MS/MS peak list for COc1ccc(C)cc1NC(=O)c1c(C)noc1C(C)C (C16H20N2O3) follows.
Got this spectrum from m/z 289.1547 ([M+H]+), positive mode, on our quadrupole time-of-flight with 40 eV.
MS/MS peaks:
(71.0492 0.10),(77.0382 0.02) (C6H5+),(82.0288 0.56) (C4H4NO+),(152.0711 1.00) (C8H10NO2+),(201.1024 0.03) (C12H13N2O+)
